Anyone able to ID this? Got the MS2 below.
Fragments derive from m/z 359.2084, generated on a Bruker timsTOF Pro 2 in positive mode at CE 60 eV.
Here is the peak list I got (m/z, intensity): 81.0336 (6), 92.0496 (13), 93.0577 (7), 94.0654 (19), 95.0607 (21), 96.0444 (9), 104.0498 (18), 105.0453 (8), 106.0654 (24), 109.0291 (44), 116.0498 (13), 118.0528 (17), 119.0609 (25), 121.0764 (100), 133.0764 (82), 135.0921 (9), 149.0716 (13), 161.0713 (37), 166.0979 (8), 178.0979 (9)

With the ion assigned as [M+H]+, the free molecule has mass 359.2084 - 1.0073 = 358.2011.
Tolerance 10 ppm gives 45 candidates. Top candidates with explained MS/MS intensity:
C12H26N10OS -0.1 ppm, 91%
C19H26N4O3 +1.8 ppm, 100%
C13H27N8O2P +4.6 ppm, 100%
C12H23FN10O2 +6.1 ppm, 100%
Result: C19H26N4O3 (+1.8 ppm, RDBE 9). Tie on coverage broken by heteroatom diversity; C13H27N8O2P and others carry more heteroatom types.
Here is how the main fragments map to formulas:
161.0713 C9H9N2O+, loss of C10H18N2O2
133.0764 C8H9N2+, loss of C11H18N2O3
121.0764 C7H9N2+, loss of C12H18N2O3
119.0609 C7H7N2+, loss of C12H20N2O3
109.0291 C6H5O2+, loss of C13H22N4O
106.0654 C7H8N+, loss of C12H19N3O3
104.0498 C7H6N+, loss of C12H21N3O3
95.0607 C5H7N2+, loss of C14H20N2O3
94.0654 C6H8N+, loss of C13H19N3O3
Annotated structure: N-{[(2R,3S)-1-tert-butyl-2-(1-methyl-1H-pyrazol-4-yl)-5-oxopyrrolidin-3-yl]methyl}-5-methylfuran-3-carboxamide (C19H26N4O3), c1c(C2C(CNC(=O)c3coc(C)c3)CC(=O)N2C(C)(C)C)cnn1C
